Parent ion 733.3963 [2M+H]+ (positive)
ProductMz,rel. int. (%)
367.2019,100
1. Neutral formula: C22H26N2O3
2. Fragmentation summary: 367.2019 C22H27N2O3+
3. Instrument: Bruker timsTOF Pro 2
4. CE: 20 eV
5. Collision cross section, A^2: 258.8
